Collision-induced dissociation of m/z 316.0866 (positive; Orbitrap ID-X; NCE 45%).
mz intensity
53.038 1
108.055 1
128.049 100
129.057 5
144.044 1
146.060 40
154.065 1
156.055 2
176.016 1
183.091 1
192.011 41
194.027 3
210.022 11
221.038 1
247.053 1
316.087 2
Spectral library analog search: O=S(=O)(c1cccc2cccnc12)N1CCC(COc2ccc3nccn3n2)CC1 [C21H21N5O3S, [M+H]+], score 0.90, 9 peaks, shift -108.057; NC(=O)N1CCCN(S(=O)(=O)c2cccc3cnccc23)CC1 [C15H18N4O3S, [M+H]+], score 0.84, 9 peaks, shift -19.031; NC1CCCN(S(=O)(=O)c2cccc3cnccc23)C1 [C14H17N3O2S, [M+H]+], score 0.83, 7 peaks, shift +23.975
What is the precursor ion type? [M+H]+
Mass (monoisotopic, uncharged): 315.0790
MolecularFormula: C14H13N5O2S
Which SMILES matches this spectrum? O=S(=O)(c1cccc2cccnc12)N1CC(n2nccn2)C1
